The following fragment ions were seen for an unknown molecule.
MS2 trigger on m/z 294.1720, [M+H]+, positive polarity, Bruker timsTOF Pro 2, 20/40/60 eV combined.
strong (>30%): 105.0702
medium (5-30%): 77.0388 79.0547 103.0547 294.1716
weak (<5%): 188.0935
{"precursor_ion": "C17H20N5+", "diagnostic_ions": "77.0388 = phenyl", "formula": "C17H19N5", "smiles": "Cc1ccccc1CN1CCN(c2nccnc2C#N)CC1"}
